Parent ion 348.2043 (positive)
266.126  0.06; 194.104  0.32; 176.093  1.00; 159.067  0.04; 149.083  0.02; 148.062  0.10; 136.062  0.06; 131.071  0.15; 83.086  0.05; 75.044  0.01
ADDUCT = [M+H]+
FORMULA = C17H25N5O3
SMILES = CC(OC1CCCCC1)C(=O)OCCCn1cnc2c(N)ncnc21
INSTRUMENT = Bruker timsTOF Pro 2
COLLISION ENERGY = 40 eV
CCS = 182.9
